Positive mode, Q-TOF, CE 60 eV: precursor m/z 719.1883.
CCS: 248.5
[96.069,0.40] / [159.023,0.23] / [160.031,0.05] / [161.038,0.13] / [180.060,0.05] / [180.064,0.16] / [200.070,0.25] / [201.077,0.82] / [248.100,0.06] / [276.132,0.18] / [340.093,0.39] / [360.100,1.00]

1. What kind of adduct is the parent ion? [2M+H]+
2. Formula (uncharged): C15H16F3N3O2S
3. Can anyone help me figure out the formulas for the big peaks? 161.038 C5H9N2O2S+
4. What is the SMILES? Cc1c(S(=O)(=O)N2CCCc3c2cccc3C(F)(F)F)cnn1C
